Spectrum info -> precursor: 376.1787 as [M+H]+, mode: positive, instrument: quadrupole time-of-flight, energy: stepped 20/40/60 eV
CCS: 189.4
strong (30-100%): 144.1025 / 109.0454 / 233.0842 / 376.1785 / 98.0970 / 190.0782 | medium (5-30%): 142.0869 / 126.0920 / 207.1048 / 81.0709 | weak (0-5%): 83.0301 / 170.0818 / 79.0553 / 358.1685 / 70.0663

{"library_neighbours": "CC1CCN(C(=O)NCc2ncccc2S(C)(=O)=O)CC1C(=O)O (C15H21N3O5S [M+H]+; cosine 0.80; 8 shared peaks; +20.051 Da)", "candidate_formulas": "C18H22FN5O3 (+2.0 ppm), C11H30N5O5PS (+2.4 ppm), C15H26FN5O3S (-7.0 ppm), C16H32Cl2FNO3 (-7.7 ppm); 70 CHNOPSFCl formulas within 10 ppm", "formula": "C18H22FN5O3", "precursor_ion": "C18H23FN5O3+", "smiles": "CC1CC(C(=O)O)CN(C(=O)NCc2ncn(Cc3cccc(F)c3)n2)C1", "name": "1-[({1-[(3-fluorophenyl)methyl]-1H-1,2,4-triazol-3-yl}methyl)carbamoyl]-5-methylpiperidine-3-carboxylic acid"}
